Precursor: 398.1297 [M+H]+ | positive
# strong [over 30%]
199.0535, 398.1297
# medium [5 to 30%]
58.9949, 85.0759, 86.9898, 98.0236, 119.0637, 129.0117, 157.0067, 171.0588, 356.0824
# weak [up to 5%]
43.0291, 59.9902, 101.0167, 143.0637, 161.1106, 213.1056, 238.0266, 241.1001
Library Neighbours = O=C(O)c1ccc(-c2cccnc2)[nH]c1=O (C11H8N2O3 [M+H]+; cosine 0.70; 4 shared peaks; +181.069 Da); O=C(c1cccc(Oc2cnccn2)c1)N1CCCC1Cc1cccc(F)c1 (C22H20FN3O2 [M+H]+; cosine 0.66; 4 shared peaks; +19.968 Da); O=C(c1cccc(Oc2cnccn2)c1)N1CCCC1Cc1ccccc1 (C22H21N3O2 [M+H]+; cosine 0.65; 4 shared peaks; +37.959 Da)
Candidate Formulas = C24H16FN3O2 (-0.6 ppm), C18H24ClN3O3S (-0.7 ppm), C14H22F2N3O6P (+2.5 ppm), C22H21FNO3P (-4.7 ppm); 79 CHNOPSFCl formulas within 5 ppm
Formula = C18H24ClN3O3S
Fragments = 356.0824 C15H19ClN3O3S+; 199.0535 C8H11N2O2S+; 171.0588 C7H11N2OS+; 86.9898 C3H3OS+; 85.0759 C4H9N2+
Smiles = COc1ccc(Cl)cc1NC(=O)CC1SC(=NC(C)C)N(C(C)C)C1=O
Instrument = Orbitrap ID-X
Collision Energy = merged NCE 20/30/60
